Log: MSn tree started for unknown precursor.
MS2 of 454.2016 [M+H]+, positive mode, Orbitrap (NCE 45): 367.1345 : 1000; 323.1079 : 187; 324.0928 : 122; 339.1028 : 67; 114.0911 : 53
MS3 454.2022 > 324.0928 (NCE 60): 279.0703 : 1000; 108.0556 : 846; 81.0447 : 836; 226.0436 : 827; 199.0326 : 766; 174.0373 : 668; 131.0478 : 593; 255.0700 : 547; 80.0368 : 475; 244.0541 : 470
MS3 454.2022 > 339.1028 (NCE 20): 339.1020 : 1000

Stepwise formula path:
C22H28N7O2S+ -(C6H14N2O)-> C16H14N5OS+
C22H28N7O2S+ -(C6H13NO)-> C16H15N6OS+
Formula: C22H27N7O2S
Smiles: Cn1nccc1Nc1nccc(-c2cc3c(s2)C(C)(C)N(CCN2CCOCC2)C3=O)n1
